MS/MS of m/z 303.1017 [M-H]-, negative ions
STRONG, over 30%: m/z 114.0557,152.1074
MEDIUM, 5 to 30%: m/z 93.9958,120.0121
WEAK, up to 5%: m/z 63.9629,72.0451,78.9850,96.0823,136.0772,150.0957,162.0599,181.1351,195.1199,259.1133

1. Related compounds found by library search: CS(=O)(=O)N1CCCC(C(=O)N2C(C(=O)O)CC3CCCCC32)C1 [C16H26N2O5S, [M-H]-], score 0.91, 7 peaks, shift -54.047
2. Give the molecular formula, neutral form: C12H20N2O5S
3. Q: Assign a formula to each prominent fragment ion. 152.1074 C9H14NO-, 120.0121 C3H6NO2S-, 114.0557 C5H8NO2-, 96.0823 C6H10N-, 93.9958 CH4NO2S-
4. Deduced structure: C1(C(=O)N2CCCC2C(=O)O)CCCN(S(C)(=O)=O)C1
5. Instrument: Bruker timsTOF Pro 2
6. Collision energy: 40 eV
7. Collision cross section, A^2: 167.0
